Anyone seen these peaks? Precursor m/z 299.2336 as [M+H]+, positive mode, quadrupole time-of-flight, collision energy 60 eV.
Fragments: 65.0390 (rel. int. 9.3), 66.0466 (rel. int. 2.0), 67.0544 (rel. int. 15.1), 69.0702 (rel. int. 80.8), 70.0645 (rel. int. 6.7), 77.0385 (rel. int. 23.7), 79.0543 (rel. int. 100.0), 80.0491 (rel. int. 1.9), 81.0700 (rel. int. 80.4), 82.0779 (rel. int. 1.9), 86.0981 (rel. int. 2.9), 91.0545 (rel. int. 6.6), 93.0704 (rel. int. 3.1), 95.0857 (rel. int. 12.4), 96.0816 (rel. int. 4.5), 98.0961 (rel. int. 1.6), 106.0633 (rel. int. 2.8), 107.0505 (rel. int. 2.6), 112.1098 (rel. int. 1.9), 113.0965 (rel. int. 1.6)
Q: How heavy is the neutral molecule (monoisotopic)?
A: 298.2256
Q: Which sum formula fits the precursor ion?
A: C16H31N2O3+
Q: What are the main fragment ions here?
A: 81.0700 C6H9+; 79.0543 C6H7+; 77.0385 C6H5+; 69.0702 C5H9+; 67.0544 C5H7+
Q: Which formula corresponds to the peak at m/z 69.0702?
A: C5H9+
Q: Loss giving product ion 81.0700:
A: C10H22N2O3
Q: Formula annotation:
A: C16H30N2O3
Q: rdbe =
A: 3
Q: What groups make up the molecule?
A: urea
Q: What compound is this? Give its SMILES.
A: CCOC1CC(CCNC(=O)NC2CC(C)OC(C)C2)C1
